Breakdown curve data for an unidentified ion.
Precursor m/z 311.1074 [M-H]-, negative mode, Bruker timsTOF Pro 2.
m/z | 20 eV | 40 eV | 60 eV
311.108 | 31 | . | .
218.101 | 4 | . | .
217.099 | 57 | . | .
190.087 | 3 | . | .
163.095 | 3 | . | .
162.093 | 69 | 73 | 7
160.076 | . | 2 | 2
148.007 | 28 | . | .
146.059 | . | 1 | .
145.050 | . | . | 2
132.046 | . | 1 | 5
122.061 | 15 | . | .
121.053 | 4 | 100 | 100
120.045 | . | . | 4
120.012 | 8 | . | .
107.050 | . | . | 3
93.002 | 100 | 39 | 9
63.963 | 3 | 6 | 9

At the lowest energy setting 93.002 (C2H5O2S-) is the base peak; at the highest, 121.053 (C7H7NO-) is.
Formula	C14H20N2O4S
Smiles	CCS(=O)(=O)NCC(=O)N1CC(C)Oc2cc(C)ccc21
